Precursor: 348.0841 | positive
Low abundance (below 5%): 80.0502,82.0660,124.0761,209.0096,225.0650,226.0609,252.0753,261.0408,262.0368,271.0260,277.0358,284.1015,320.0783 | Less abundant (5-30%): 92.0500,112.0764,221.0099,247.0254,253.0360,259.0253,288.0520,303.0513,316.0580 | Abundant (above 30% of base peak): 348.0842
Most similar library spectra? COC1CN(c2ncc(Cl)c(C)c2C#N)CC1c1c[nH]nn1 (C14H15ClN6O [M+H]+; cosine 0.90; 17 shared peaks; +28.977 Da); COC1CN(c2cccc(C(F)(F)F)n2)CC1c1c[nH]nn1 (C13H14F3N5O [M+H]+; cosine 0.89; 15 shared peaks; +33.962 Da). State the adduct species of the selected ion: [M+H]+. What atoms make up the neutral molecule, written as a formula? C13H13ClF3N5O. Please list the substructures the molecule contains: methoxy; pyridine; pyrrolidine; trifluoromethyl; aryl chloride. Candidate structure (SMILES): COC1CN(c2ncc(C(F)(F)F)cc2Cl)CC1c1c[nH]nn1. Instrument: Bruker timsTOF Pro 2. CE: 20 eV. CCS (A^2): 171.0.
